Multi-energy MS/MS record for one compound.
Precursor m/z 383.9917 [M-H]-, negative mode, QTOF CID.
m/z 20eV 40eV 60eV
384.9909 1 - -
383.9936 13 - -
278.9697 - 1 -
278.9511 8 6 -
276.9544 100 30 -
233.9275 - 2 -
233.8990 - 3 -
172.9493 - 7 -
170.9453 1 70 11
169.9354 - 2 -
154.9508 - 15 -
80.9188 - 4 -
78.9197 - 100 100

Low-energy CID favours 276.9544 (C9H10BrO3S-), whereas high-energy CID favours 78.9197 (Br-).
{"fragments": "276.9544 C9H10BrO3S-, 170.9453 C6H4BrO-, 154.9508 C6H4Br-, 78.9197 Br-", "formula": "C15H16BrNO4S", "smiles": "CCCOc1cc(S(=O)(=O)Nc2ccccc2O)ccc1Br", "name": "4-bromo-N-(2-hydroxyphenyl)-3-propoxybenzene-1-sulfonamide"}
